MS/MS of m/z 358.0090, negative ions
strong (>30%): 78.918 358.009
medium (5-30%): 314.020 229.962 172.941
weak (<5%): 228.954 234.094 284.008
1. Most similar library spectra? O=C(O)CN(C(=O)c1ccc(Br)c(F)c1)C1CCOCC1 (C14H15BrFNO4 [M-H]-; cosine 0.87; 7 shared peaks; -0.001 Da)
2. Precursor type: [M-H]-
3. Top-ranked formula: C14H15BrFNO4
4. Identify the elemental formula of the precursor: C14H14BrFNO4-
5. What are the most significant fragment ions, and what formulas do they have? 314.020 C13H14BrFNO2-; 234.094 C13H13FNO2-; 229.962 C8H6BrFNO-; 172.941 C6H3BrF-; 78.918 Br-
6. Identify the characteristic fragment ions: 78.918 = bromide
7. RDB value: 7
8. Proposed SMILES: O=C(O)CN(C(=O)c1cc(F)cc(Br)c1)C1CCOCC1
9. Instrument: Bruker timsTOF Pro 2
10. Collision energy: 20/40/60 eV combined
11. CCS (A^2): 174.5
